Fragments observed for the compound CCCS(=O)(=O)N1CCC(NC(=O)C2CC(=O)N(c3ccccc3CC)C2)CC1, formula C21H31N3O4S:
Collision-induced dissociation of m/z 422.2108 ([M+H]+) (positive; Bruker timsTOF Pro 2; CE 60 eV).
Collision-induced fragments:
84.0810=0.078(C5H10N+) 91.0540=0.028(C7H7+) 118.0657=0.181(C8H8N+) 119.0734=1.000(C8H9N+)
132.0817=0.028(C9H10N+) 134.0971=0.886(C9H12N+) 170.0973=0.043(C12H12N+) 188.1076=0.030(C12H14NO+)
CCS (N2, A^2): 196.0
